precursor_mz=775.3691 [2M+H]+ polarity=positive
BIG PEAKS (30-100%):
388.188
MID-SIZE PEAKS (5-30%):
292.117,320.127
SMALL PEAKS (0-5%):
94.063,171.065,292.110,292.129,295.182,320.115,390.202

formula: C21H21N7O
groups: benzene ring
smiles: c1cnc2cc(-c3noc(C4CCc5nnn(C6CCCC6)c5C4)n3)ccc2n1
name: 6-[5-(1-cyclopentyl-4,5,6,7-tetrahydro-1H-1,2,3-benzotriazol-6-yl)-1,2,4-oxadiazol-3-yl]quinoxaline
instrument: Bruker timsTOF Pro 2
collision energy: 20/40/60 eV combined
ccs: 263.4
